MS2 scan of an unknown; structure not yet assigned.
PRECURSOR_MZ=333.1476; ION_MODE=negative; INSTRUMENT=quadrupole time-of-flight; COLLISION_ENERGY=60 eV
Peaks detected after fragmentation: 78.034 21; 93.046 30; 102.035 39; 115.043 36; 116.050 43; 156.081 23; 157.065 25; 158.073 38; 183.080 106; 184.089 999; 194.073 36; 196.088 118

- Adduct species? [M+Cl]-
- What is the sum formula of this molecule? C17H22N4O
- Which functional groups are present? amide; tertiary amine; aniline nitrogen; benzene ring; pyridine; piperazine
- Structure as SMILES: CCC(C(N)=O)N1CCN(c2ccnc3ccccc23)CC1
